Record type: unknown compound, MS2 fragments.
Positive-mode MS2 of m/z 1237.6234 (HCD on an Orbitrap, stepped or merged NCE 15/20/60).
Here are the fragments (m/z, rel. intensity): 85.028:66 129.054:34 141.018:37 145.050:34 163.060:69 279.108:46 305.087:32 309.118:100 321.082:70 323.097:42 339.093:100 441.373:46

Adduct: [M+H]+
Formula: C59H96O27
Smiles: CC1OC(OC2C(OC3C(O)C(C(=O)O)OC(OC4CCC5(C)C(CCC6(C)C5CCC57OCC8(CCC(C)(C)CC85)C(O)CC67C)C4(C)C)C3OC3OC(CO)C(OC4OCC(O)C(O)C4O)C(O)C3O)OC(CO)C(O)C2O)C(O)C(O)C1O
Name: Primulic acid 2
Reported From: Primula veris
